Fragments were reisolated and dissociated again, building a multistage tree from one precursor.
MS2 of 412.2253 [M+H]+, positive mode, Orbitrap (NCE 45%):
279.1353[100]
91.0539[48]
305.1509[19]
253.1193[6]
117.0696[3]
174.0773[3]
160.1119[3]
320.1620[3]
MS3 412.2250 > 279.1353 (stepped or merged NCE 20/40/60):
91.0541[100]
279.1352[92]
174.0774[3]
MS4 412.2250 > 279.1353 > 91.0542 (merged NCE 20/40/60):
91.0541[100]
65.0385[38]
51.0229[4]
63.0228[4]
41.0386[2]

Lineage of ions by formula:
C24H26N7+ -(C9H11N)-> C15H15N6+ -(C8H8N6)-> C7H7+
Formula	C24H25N7
Smiles	c1ccc(CNc2nc(N3CCN(Cc4ccccc4)CC3)nc3nccnc23)cc1
